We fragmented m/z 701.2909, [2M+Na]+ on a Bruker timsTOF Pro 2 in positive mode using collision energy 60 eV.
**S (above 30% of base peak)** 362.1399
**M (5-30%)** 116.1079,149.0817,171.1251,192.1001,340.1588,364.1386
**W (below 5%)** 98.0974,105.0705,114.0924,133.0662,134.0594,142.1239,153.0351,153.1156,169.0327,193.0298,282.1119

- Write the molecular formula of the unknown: C17H25NO4S
- Fragment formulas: 362.1399 C17H25NNaO4S+; 192.1001 C9H15NNaO2+; 171.1251 C9H17NO2+; 169.0327 C8H9O2S+; 116.1079 C6H14NO+; 98.0974 C6H12N+
- What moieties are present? amide; sulfone; benzene ring; morpholine
- Output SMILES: Cc1cc(C)ccc1S(=O)(=O)C(C)C(=O)N1CC(C)OC(C)C1
